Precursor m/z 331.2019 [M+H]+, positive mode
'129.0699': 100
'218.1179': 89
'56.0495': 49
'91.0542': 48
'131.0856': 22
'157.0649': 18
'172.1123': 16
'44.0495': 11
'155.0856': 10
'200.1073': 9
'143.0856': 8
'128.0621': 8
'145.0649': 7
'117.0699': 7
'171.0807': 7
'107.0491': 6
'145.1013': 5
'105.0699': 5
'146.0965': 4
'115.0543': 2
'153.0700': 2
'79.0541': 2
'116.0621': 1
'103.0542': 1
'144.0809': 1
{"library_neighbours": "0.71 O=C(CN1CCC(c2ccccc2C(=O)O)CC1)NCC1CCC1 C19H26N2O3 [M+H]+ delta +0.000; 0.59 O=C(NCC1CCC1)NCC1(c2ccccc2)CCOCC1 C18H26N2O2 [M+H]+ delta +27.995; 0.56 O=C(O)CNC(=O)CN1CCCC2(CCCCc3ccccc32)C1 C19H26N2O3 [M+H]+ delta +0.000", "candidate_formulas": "C19H26N2O3 (+0.9 ppm), C12H26N8OS (-1.2 ppm), C9H24F2N8O3 (+2.1 ppm); 16 CHNOPSFCl formulas within 5 ppm", "formula": "C19H26N2O3", "diagnostic_ions": "91.0542 = benzyl/tropylium", "smiles": "CC(C(=O)NC1CCCC1)N1CC(C(=O)O)C(c2ccccc2)C1", "instrument": "Orbitrap ID-X", "collision_energy": "NCE 60"}
